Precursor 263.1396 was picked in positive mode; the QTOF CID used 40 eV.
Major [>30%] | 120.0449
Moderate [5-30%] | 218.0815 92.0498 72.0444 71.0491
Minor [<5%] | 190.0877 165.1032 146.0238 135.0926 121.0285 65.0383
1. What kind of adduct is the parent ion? [M+H]+
2. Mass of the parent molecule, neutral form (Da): 262.1317
3. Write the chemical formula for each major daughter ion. 218.0815 C12H12NO3+; 120.0449 C7H6NO+; 92.0498 C6H6N+; 72.0444 C3H6NO+; 71.0491 C4H7O+
4. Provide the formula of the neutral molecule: C14H18N2O3
5. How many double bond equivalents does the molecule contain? 7
6. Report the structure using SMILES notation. CN(C)C(=O)c1ccc(NC(=O)C2CCCO2)cc1
7. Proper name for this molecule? N-[4-(dimethylcarbamoyl)phenyl]oxolane-2-carboxamide
